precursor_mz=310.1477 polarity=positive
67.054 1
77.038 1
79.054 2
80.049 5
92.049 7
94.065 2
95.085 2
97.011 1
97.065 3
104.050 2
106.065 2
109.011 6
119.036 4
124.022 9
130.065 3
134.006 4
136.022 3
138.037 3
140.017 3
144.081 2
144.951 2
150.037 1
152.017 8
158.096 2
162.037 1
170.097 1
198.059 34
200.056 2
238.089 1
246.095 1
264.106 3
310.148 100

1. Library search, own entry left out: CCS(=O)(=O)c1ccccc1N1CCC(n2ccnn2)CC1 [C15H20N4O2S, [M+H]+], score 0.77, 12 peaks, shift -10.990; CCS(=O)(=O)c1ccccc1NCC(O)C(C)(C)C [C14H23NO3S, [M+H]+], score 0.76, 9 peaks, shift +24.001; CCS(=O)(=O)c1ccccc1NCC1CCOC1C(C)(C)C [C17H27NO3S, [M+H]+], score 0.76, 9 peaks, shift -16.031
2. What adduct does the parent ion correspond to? [M+H]+
3. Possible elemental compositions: C16H23NO3S (+1.8 ppm), C12H22F2N3O2P (-4.4 ppm), C10H24N5O2PS (+5.1 ppm), C8H19F4N5O3 (-6.4 ppm); 26 CHNOPSFCl formulas within 10 ppm
4. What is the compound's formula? C16H23NO3S
5. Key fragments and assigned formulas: 264.106 C14H18NO2S+; 198.059 C9H12NO2S+; 152.017 C7H6NOS+; 134.006 C7H4NS+; 124.022 C6H6NS+; 109.011 C6H5S+; 92.049 C6H6N+; 80.049 C5H6N+
6. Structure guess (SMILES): C1COC2CCN(c3ccccc3S(=O)(=O)CC)CC2C1
7. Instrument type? Bruker timsTOF Pro 2
8. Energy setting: stepped 20/40/60 eV
9. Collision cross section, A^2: 168.5
